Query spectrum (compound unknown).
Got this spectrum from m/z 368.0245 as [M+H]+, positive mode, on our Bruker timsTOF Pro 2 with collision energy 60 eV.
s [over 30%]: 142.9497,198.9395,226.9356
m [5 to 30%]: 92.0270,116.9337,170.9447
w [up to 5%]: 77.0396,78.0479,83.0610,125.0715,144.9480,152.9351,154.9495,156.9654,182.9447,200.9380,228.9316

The [M+H]+ assignment implies a neutral mass of 368.0245 - 1.0073 = 367.0172 Da.
Elemental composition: C14H14BrN3O4, +1.2 ppm, RDBE 9.
Annotated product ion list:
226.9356 C8H4BrO3+, loss of C6H11N3O
198.9395 C7H4BrO2+, loss of C7H11N3O2
170.9447 C6H4BrO+, loss of C8H11N3O3
Substructures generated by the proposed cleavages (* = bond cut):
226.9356 *C(=O)c1cc(Br)cc(C(=O)O)c1
198.9395 *c1cc(Br)cc(C(=O)O)c1
Output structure Cc1nc(C(C)(C)NC(=O)c2cc(Br)cc(C(=O)O)c2)no1, formula C14H14BrN3O4.
Be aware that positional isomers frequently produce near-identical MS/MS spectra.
